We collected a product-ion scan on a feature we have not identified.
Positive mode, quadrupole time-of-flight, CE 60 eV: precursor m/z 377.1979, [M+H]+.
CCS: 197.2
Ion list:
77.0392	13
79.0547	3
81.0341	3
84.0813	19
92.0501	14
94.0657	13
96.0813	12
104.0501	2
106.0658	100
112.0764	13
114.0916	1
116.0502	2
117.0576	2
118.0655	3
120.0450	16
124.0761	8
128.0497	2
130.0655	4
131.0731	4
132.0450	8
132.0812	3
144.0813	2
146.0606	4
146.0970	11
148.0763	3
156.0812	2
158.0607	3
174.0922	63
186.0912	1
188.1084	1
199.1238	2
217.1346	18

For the [M+H]+ case the neutral comes to 377.1979 - 1.0073 = 376.1906 Da.
Mass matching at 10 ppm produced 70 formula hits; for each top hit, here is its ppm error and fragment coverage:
C19H25FN4O3 -1.2 ppm, 100%
C22H24N4O2 +1.9 ppm, 100%
C20H29N2O3P -2.5 ppm, 100%
C21H29ClN2O2 -3.0 ppm, 100%
Parsimony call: C22H24N4O2 (+1.9 ppm, RDBE 13) beats C19H25FN4O3, which covers the fragments equally but needs more heteroatom kinds.
Reading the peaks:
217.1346 C13H17N2O+, loss of C9H8N2O
174.0922 C11H12NO+, loss of C11H13N3O
120.0450 C7H6NO+, loss of C15H19N3O
112.0764 C6H10NO+, loss of C16H15N3O
106.0658 C7H8N+, loss of C15H17N3O2
92.0501 C6H6N+, loss of C16H19N3O2
84.0813 C5H10N+, loss of C17H15N3O2; tetrahydropyridinium (piperidine type)
Cleaved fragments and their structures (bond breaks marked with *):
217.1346 *CN1CCCC(C(=O)Nc2ccccc2)C1
120.0450 *C(=O)Nc1ccccc1
112.0764 *C(=O)C1CCCN(*)C1
92.0501 *Nc1ccccc1
The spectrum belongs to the C22H24N4O2 compound c1ccc(NC(=O)C2CCCN(Cc3nc(-c4ccccc4C)no3)C2)cc1.
